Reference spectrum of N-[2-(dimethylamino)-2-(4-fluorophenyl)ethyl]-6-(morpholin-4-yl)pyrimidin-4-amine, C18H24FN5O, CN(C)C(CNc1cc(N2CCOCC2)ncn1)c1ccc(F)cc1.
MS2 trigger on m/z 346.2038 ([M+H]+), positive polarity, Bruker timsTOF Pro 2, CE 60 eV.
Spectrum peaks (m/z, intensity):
30-100%: 301.1471 [C16H18FN4O+] / 137.0691 / 121.0455 [C8H6F+] / 187.0675 / 160.0562
5-30%: 109.0456 [C7H6F+] / 162.0723 [C10H9FN+] / 101.0390 [C8H5+] / 213.0829 / 93.0452 [C5H5N2+] / 181.1087 [C8H13N4O+] / 133.0453 [C9H6F+] / 136.0558 [C8H7FN+] / 118.0655 [C8H8N+] / 189.0825 / 257.1186 [C14H14FN4+] / 243.1056 [C13H12FN4+] / 186.0720 / 148.0560 [C9H7FN+] / 172.0567
CCS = 185.4
